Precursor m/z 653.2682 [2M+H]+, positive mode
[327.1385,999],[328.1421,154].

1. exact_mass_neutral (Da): 326.1300
2. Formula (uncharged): C15H22N2O4S
3. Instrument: Bruker timsTOF Pro 2
4. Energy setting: 20 eV
5. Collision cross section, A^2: 251.1
